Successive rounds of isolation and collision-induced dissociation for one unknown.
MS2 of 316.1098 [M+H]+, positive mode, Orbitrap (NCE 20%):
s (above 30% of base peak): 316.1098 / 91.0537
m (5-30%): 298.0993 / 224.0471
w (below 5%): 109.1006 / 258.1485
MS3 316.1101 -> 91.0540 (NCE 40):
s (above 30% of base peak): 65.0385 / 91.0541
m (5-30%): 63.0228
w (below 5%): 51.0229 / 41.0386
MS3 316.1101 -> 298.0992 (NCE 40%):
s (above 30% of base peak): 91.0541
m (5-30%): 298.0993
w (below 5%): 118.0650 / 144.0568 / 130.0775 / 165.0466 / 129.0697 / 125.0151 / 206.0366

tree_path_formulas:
C18H19ClNO2+ -(C11H12ClNO2)-> C7H7+
C18H19ClNO2+ -(H2O)-> C18H17ClNO+
Write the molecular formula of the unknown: C18H18ClNO2. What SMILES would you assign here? O=C(O)C1CN(Cc2ccccc2)CC1c1ccc(Cl)cc1.
